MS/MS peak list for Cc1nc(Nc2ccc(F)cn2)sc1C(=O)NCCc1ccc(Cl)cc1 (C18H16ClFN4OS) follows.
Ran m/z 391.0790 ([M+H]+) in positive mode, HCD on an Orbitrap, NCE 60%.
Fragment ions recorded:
| mass/charge | Relative intensity % | ion |
| ----- | ----- | ----- |
| 42.0338 | 6 | C2H4N+ |
| 44.0495 | 15 | C2H6N+ |
| 44.9793 | 18 |  |
| 70.9949 | 3 |  |
| 76.0214 | 8 |  |
| 81.0333 | 4 |  |
| 86.0058 | 11 |  |
| 87.0136 | 5 |  |
| 88.0214 | 100 |  |
| 103.0541 | 41 | C8H7+ |
| 116.0163 | 17 |  |
| 123.0352 | 5 |  |
| 138.0462 | 8 |  |
| 139.0308 | 48 | C8H8Cl+ |
| 141.0455 | 3 |  |
| 155.0072 | 36 |  |
| 208.0340 | 72 | C9H7FN3S+ |
| 209.0419 | 3 |  |
| 210.0497 | 19 | C9H9FN3S+ |
| 236.0289 | 43 | C10H7FN3OS+ |
